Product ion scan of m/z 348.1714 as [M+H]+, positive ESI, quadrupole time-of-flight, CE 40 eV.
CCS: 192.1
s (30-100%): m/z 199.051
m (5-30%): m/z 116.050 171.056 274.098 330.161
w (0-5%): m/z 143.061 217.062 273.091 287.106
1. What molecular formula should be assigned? C21H21N3O2
2. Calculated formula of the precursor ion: C21H22N3O2+
3. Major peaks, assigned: 330.161 C21H20N3O+; 199.051 C11H7N2O2+; 171.056 C10H7N2O+
4. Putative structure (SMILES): CCCCc1ccc(NC(=O)c2ccc(-c3ccccn3)[nH]c2=O)cc1
5. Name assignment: N-(4-butylphenyl)-6-oxo-1,6-dihydro-[2,2'-bipyridine]-5-carboxamide
